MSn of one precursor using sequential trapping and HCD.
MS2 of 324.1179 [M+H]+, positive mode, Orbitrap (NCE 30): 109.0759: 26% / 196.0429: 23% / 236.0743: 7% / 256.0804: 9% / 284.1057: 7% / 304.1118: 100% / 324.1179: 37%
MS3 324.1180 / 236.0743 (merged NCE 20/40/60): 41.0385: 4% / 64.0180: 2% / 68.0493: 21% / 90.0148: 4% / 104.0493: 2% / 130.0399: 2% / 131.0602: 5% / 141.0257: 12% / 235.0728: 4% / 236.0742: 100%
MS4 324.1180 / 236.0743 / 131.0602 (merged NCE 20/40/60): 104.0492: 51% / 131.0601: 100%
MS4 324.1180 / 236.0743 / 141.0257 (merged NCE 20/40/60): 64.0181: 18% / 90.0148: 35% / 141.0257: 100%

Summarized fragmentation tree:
C13H13F3N7+, minus C3H5FN2 gives C10H8F2N5+
- Which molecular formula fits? C13H12F3N7
- Give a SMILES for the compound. FC(F)(F)c1nnc2ccc(N3CC(Cn4ccnc4)C3)nn12
